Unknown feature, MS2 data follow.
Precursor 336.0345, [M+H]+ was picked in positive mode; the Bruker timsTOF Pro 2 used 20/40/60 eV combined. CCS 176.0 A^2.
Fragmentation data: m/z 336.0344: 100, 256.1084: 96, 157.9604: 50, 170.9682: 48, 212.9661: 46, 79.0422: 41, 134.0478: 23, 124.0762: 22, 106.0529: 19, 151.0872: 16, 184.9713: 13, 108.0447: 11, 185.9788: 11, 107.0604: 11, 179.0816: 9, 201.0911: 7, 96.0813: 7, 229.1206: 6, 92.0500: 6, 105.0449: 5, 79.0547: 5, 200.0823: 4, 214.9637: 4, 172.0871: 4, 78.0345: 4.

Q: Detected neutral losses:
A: BrH (hydrogen bromide) to 256.1084
Q: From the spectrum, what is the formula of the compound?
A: C14H14BrN3O2
Q: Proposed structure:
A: O=C(NCc1ccncc1Br)c1noc2c1CCCC2
